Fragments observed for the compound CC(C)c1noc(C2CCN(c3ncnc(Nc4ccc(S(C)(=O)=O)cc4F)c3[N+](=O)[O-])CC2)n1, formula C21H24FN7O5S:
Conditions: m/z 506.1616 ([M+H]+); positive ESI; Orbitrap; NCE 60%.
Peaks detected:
360.0931 Th, 100
82.0648 Th, 73
281.1077 Th, 72
280.0998 Th, 53
262.1090 Th, 48
206.0421 Th, 44
69.0080 Th, 31
80.0492 Th, 30
